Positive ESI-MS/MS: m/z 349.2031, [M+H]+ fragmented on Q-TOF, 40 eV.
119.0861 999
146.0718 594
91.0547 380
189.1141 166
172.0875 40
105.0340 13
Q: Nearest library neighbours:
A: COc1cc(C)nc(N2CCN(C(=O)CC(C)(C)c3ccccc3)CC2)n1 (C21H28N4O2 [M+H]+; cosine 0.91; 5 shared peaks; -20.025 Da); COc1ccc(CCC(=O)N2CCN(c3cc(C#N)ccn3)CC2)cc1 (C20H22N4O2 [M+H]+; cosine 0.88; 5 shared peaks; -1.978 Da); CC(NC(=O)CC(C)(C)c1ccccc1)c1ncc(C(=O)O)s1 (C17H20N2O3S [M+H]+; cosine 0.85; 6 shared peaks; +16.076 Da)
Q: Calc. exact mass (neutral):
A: 348.1950
Q: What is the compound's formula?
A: C21H24N4O
Q: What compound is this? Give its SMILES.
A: CC(C)(CC(=O)N1CCN(c2cc(C#N)ccn2)CC1)c1ccccc1
Q: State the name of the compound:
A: 2-[4-(3-methyl-3-phenylbutanoyl)piperazin-1-yl]pyridine-4-carbonitrile
